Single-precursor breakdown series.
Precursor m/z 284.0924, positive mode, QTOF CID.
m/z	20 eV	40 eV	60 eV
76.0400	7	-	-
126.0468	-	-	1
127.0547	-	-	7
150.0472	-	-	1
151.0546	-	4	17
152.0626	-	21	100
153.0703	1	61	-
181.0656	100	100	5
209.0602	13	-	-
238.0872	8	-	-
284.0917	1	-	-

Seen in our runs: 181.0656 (C13H9O+) tops the low-energy scan, 152.0626 (C12H8+) tops the high-energy scan.
Note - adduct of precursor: [M+H]+
Label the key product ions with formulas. 209.0602 C14H9O2+; 181.0656 C13H9O+; 153.0703 C12H9+; 152.0626 C12H8+; 151.0546 C12H7+
What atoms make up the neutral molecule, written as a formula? C16H13NO4
Q: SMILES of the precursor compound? c12cc(CC(=O)NCC(=O)O)oc1ccc1ccccc12
Identify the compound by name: 2-(2-{naphtho[2,1-b]furan-2-yl}acetamido)acetic acid
